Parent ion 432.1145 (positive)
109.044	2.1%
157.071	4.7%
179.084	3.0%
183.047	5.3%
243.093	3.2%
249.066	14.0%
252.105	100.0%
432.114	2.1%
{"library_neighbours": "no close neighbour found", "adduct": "[M+H]+", "neutral_mass": "431.1070", "formula": "C21H22ClN3O3S", "fragments": "252.105 C13H18NO2S+; 183.047 C9H11O2S+", "name": "3-(4-CHLOROPHENYL)-5-[1-(4-PROPYLBENZENESULFONYL)PYRROLIDIN-2-YL]-1,2,4-OXADIAZOLE", "smiles": "c1cc(Cl)ccc1-c1noc(C2CCCN2S(=O)(=O)c2ccc(CCC)cc2)n1", "instrument": "Orbitrap ID-X", "collision_energy": "20% (normalized)"}
